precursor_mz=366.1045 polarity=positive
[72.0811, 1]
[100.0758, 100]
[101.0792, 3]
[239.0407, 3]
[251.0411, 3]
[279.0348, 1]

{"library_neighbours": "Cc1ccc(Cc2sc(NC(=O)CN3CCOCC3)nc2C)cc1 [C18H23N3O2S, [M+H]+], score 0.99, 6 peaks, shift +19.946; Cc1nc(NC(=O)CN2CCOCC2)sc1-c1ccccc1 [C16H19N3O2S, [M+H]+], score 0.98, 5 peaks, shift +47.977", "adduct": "[M+H]+", "formula": "C17H20ClN3O2S", "fragments": "239.0407 C11H12ClN2S+, 100.0758 C5H10NO+", "smiles": "Cc1ccc(Cc2cnc(NC(=O)CN3CCOCC3)s2)cc1Cl", "instrument": "Bruker timsTOF Pro 2", "collision_energy": "40 eV", "ccs": "194.4"}
